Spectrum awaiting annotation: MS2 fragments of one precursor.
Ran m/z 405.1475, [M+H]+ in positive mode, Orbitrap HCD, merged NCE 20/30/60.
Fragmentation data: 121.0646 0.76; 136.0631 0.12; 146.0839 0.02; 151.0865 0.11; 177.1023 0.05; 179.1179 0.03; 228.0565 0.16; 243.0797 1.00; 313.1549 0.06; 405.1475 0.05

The [M+H]+ assignment implies a neutral mass of 405.1475 - 1.0073 = 404.1402 Da.
83 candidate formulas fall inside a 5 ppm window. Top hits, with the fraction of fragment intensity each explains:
C18H26F2N2O2S2 -0.4 ppm, 100%
C20H24N2O5S -0.9 ppm, 100%
C15H25ClN6O3S +1.2 ppm, 100%
Equal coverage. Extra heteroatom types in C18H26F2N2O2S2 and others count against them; C20H24N2O5S stands (-0.9 ppm, RDBE 10).
So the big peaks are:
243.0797 C10H15N2O3S+, loss of C10H10O2
228.0565 C9H12N2O3S+, loss of C11H13O2
151.0865 C8H11N2O+, loss of C12H14O4S
136.0631 C7H8N2O+, loss of C13H17O4S
121.0646 C8H9O+, loss of C12H16N2O4S; methoxybenzyl
Everything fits COc1ccc(CCC(=O)Nc2cc(N3CCCS3(=O)=O)ccc2OC)cc1, a C20H24N2O5S molecule.
Remember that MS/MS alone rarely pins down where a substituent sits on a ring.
